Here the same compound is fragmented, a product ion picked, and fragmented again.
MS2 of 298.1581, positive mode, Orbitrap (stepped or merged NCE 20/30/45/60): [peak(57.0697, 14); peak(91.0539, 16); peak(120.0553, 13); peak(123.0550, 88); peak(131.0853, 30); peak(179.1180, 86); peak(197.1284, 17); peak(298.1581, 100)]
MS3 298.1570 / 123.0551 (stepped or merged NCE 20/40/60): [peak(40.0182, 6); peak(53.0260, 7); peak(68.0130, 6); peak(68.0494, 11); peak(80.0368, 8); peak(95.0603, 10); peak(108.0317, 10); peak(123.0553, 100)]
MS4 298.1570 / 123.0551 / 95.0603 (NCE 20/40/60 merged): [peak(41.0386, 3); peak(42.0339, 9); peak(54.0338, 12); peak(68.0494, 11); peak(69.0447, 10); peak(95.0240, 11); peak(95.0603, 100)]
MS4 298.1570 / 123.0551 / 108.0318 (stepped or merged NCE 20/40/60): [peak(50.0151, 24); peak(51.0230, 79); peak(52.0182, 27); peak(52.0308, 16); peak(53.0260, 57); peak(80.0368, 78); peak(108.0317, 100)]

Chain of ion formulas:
C14H24N3O2S+, minus C8H17NOS gives C6H7N2O+, minus CO gives C5H7N2+
C14H24N3O2S+, minus C8H17NOS gives C6H7N2O+, minus CH3 gives C5H4N2O+
Which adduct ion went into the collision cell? [M+H]+. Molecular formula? C14H23N3O2S. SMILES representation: CCc1c(C(=O)N2CC[S+]([O-])CC2)cnn1CC(C)C. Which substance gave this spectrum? 4-[5-ethyl-1-(2-methylpropyl)-1H-pyrazole-4-carbonyl]-1lambda4-thiomorpholin-1-one.
